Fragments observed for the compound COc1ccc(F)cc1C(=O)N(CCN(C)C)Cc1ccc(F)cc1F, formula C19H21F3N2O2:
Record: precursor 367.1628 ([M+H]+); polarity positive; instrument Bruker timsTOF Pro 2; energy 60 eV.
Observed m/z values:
95.0295[43]
101.0198[46]
107.0295[33]
110.0167[40]
127.0359[1000]
153.0354[63]
CCS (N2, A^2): 181.0
